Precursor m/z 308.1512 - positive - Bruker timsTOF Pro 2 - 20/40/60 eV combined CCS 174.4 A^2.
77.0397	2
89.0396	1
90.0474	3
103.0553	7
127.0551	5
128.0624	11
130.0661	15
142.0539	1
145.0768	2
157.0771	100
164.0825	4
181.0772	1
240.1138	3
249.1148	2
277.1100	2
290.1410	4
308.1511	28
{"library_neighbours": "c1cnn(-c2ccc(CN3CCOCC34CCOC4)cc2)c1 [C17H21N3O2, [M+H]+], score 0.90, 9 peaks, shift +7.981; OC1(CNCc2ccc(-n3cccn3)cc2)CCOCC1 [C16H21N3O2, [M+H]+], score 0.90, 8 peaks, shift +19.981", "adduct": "[M+H]+", "formula": "C17H17N5O", "fragments": "290.1410 C17H16N5+, 240.1138 C14H14N3O+, 164.0825 C8H10N3O+, 157.0771 C10H9N2+, 90.0474 C7H6+", "neutral_losses": "H2O (water) to 290.1410", "groups": "amide, benzene ring, pyridine, pyrazole", "smiles": "CNC(=O)c1cccc(NCc2ccc(-n3cccn3)cc2)n1"}
